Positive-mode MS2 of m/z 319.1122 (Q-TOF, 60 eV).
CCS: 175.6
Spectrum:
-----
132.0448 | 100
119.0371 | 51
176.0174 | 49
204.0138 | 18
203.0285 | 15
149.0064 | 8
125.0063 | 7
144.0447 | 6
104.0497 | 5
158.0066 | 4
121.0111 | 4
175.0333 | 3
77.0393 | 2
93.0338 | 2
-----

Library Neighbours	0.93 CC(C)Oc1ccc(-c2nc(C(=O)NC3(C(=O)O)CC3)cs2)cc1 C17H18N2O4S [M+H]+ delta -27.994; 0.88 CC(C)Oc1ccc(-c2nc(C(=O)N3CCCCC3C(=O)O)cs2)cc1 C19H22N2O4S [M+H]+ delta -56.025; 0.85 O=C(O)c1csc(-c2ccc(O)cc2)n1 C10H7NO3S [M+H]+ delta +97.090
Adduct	[M+H]+
Neutral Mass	318.1038
Candidate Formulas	C16H18N2O3S (+3.5 ppm), C9H18F3N4O3P (-6.1 ppm), C10H21Cl2FN4O2 (+7.4 ppm), C9H19FN2O9 (-8.0 ppm); 65 CHNOPSFCl formulas within 10 ppm
Formula	C16H18N2O3S
Fragments	204.0138 C10H6NO2S+, 203.0285 C10H7N2OS+, 176.0174 C9H6NOS+
Name	4-[4-(5-methyl-1,4-oxazepane-4-carbonyl)-1,3-thiazol-2-yl]phenol
Smiles	CC1CCOCCN1C(=O)c1csc(-c2ccc(O)cc2)n1
